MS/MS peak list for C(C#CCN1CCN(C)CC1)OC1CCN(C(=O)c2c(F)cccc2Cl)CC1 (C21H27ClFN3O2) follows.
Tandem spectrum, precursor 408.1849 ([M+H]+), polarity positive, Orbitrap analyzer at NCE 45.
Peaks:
Ion m/z|rel_int
58.0650|0.20
70.0649|0.84
94.0650|0.05
97.0758|0.12
98.0837|0.10
99.0914|0.12
100.0993|0.09
108.0806|0.12
113.1071|1.00
156.9849|0.90
240.0586|0.24
408.1844|0.35
